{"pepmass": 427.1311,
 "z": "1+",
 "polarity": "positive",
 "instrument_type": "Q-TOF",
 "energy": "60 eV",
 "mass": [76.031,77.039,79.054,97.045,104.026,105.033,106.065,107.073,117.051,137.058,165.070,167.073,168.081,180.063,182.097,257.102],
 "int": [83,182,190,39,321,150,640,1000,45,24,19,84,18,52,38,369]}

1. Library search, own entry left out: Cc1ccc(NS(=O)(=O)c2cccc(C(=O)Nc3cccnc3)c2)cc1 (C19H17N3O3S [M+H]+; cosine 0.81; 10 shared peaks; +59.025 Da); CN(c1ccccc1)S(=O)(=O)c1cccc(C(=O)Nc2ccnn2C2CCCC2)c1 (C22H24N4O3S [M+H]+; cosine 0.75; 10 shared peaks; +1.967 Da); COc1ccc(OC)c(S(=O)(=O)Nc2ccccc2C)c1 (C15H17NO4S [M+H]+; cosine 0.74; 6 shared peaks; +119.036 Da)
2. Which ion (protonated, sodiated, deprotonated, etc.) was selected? [M+H]+
3. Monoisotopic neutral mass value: 426.1225
4. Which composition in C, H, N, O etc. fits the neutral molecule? C20H21F3N2O3S
5. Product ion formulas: 180.063 C7H9F3NO+; 107.073 C7H9N+; 106.065 C7H8N+; 105.033 C7H5O+; 104.026 C7H4O+; 79.054 C6H7+; 77.039 C6H5+; 76.031 C6H4+
6. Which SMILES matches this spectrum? Cc1cccc(NS(=O)(=O)c2cccc(C(=O)N3CCCC(C(F)(F)F)C3)c2)c1
7. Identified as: N-(3-methylphenyl)-3-[3-(trifluoromethyl)piperidine-1-carbonyl]benzene-1-sulfonamide
